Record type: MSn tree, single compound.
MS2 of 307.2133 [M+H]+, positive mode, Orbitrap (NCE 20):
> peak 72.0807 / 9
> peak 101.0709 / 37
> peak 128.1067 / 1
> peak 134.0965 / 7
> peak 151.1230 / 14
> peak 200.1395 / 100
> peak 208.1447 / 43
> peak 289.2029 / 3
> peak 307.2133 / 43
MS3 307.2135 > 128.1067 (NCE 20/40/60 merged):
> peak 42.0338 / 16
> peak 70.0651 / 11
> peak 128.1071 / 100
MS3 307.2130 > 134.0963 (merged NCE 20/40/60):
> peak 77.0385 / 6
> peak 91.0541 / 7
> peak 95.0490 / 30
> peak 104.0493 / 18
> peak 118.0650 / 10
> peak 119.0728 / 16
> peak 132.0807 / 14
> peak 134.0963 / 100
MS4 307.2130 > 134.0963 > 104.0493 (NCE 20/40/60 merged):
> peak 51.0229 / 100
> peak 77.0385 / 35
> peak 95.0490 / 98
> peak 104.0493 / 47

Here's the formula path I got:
C16H27N4O2+ -(C7H15N3O2)-> C9H12N+ -(C2H6)-> C7H6N+
Q: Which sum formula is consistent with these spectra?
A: C16H26N4O2
Q: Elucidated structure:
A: C(N)(C(=O)NCC(=O)NCCN(C)c1ccccc1)C(C)C
